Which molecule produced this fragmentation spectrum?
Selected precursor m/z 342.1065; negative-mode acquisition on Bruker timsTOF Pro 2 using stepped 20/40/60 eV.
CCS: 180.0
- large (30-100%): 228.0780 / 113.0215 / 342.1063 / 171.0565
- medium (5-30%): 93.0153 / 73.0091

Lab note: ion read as [M-H]-, so M = 342.1065 + 1.0073 = 343.1138 Da.
Note: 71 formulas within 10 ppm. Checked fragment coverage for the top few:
C11H15F2N9S -0.4 ppm, 100%
C13H18F5N3S -1.1 ppm, 100%
C18H15F2N3O2 +1.6 ppm, 100%
Fragments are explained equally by C18H15F2N3O2 and C11H15F2N9S; identified formula C18H15F2N3O2 (+1.6 ppm, RDBE 12).
Candidate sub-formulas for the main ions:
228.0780 C12H10N3O2-, loss of C6H4F2
171.0565 C10H7N2O-, loss of C8H7F2NO
113.0215 C6H3F2-, loss of C12H11N3O2
Substructures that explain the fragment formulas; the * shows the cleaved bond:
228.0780 *C(=O)Nc1ccc2ccn(CC(=O)NC)c2c1
113.0215 *c1cccc(F)c1F
The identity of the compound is c1cn(CC(=O)NC)c2cc(NC(=O)c3cccc(F)c3F)ccc12, formula C18H15F2N3O2.
